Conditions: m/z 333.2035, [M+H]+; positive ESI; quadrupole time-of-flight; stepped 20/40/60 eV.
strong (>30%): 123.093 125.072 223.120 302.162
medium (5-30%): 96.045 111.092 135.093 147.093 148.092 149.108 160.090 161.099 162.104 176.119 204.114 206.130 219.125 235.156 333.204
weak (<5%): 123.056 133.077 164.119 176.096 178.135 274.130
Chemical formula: C16H24N6O2
Elucidated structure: CCc1noc(CNC2CC(=O)N(C)C2c2c(C)nn(C)c2C)n1
